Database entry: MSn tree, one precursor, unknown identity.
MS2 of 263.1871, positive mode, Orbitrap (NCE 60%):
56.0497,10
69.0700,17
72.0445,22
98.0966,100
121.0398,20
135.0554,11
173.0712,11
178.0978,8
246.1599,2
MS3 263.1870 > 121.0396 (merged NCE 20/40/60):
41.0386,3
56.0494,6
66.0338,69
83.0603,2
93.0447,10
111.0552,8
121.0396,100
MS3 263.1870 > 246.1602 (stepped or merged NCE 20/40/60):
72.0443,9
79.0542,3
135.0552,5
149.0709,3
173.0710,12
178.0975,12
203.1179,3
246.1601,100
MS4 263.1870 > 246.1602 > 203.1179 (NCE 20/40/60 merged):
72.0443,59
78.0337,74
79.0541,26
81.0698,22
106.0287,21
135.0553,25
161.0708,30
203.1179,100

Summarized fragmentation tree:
C14H23N4O+ -(C8H18N2)-> C6H5N2O+
C14H23N4O+ -(H3N)-> C14H20N3O+ -(C2H5N)-> C12H15N2O+
- PRECURSOR_TYPE: [M+H]+
- Which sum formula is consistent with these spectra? C14H22N4O
- Annotation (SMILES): CN(C)C(=O)c1ccc(N2CCC(CCN)C2)nc1
- Compound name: 6-[3-(2-aminoethyl)pyrrolidin-1-yl]-N,N-dimethylpyridine-3-carboxamide
